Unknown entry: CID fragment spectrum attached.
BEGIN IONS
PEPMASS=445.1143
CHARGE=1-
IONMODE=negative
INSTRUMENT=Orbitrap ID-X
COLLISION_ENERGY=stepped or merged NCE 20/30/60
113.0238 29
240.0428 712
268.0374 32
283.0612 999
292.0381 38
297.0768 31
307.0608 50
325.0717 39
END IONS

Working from [M-H]-: M = 445.1143 + 1.0073 = 446.1216 Da.
158 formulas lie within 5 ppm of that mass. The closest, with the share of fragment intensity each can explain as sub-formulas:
C22H22O10 +0.6 ppm, 98%
C15H23Cl2F3N6O2 +0.9 ppm, 98%
C16H15FN10O5 +1.1 ppm, 100%
Coverage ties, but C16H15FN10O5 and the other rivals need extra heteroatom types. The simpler C22H22O10 is right (+0.6 ppm; RDBE 12).
Peak-by-peak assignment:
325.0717 C18H13O6-, loss of C4H8O4
307.0608 C18H11O5-, loss of C4H10O5
297.0768 C17H13O5-, loss of C5H8O5
292.0381 C17H8O5-, loss of C5H13O5
283.0612 C16H11O5-, loss of an anhydrohexose (C6H10O5)
268.0374 C15H8O5-, loss of C7H13O5
240.0428 C14H8O4-, loss of C8H13O6
Predicted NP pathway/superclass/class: Polyketides / Polycyclic aromatic polyketides / Anthraquinones and anthrones
Record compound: Rheochrysin [C22H22O10] c12c(O)cc(C)cc1C(=O)c1cc(OC)cc(OC3OC(CO)C(O)C(O)C3O)c1C2=O
